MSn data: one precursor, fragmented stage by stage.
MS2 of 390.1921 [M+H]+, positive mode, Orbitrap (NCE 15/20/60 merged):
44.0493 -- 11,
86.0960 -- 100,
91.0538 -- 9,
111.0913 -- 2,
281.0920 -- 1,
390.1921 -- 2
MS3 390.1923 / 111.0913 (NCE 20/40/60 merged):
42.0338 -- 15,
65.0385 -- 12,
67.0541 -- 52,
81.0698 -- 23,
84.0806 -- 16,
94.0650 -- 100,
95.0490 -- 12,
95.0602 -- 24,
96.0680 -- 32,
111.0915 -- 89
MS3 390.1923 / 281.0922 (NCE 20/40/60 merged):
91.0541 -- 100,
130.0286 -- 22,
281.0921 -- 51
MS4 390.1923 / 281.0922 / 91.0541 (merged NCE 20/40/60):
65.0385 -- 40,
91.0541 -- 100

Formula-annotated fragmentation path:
C22H24N5O2+, minus C16H13N3O2 gives C6H11N2+
C22H24N5O2+, minus C8H13 gives C14H11N5O2+, minus C7H4N5O2 gives C7H7+
formula	C22H23N5O2
name	4-[3-(1-amino-3-methylbutyl)-1,2,4-oxadiazol-5-yl]-2-benzyl-1,2-dihydrophthalazin-1-one
smiles	CC(C)CC(N)c1noc(-c2nn(Cc3ccccc3)c(=O)c3ccccc23)n1
